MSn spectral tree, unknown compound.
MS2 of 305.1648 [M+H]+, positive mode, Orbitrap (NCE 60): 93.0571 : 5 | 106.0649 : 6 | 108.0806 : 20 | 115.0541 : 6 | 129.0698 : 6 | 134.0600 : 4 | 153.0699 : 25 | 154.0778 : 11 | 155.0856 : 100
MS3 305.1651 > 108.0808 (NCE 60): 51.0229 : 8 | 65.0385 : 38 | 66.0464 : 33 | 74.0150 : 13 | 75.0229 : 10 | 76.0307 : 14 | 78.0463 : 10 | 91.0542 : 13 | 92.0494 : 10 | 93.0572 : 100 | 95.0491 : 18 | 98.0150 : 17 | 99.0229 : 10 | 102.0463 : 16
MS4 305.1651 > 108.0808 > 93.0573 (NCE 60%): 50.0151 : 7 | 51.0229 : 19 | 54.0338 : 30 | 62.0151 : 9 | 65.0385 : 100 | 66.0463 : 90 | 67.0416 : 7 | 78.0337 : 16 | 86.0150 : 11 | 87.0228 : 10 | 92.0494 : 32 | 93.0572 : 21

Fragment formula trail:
C20H21N2O+ -(C13H11NO)-> C7H10N+ -(CH3)-> C6H7N+
Formula	C20H20N2O
Smiles	Cc1ccc(N)cc1C(=O)NC(C)c1cccc2ccccc12
